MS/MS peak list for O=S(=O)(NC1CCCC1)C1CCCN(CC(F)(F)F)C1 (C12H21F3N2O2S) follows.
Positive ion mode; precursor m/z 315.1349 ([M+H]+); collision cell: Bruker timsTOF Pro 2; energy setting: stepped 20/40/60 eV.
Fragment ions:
mz,intensity,formula
83.011,3,C2H2F3+
84.082,3,C5H10N+
92.031,4,C3H4F2N+
98.097,3,C6H12N+
110.022,15,C3H3F3N+
112.038,13,C3H5F3N+
124.038,2,C4H5F3N+
138.053,17,C5H7F3N+
152.069,3,C6H9F3N+
166.085,94,C7H11F3N+
230.046,2,C7H11F3NO2S+
247.073,19,C7H14F3N2O2S+
315.135,100,C12H22F3N2O2S+
CCS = 168.2
